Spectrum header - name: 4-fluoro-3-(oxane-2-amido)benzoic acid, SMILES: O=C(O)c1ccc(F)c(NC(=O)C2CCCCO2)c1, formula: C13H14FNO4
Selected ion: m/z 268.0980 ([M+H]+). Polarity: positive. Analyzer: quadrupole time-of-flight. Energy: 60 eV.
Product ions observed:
67.055, 23
78.035, 35
83.030, 51
85.065, 100
98.040, 16
99.024, 52
101.039, 11
106.029, 58
108.025, 44
108.046, 8
110.040, 14
128.050, 8
148.056, 18
154.031, 48
174.056, 6
Ion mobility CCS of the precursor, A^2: 160.4
